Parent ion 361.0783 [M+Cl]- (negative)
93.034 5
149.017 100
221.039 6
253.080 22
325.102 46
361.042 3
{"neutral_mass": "326.1089", "formula": "C18H18N2O2S", "precursor_ion": "C18H18ClN2O2S-", "groups": "carboxylic acid, thioether, benzene ring, imidazole", "smiles": "O=C(O)CCn1c(SCCc2ccccc2)nc2ccccc21", "instrument": "Orbitrap ID-X", "collision_energy": "stepped or merged NCE 15/20/60"}
